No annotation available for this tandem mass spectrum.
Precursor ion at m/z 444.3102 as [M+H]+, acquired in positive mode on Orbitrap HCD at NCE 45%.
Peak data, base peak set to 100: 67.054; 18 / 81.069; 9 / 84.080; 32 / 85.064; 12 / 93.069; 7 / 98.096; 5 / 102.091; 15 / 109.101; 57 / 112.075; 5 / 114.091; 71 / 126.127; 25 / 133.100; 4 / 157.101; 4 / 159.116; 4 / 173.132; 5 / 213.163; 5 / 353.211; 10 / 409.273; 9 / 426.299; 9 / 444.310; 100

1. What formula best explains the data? C27H41NO4
2. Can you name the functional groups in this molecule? ketone, alcohol, secondary amine, piperidine
3. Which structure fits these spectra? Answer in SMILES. CC1=C2C(O)C3C(CC(=O)C4CC(O)CCC43C)C2CCC12OC1CC(C)CNC1C2C
4. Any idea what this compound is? Yibeissine
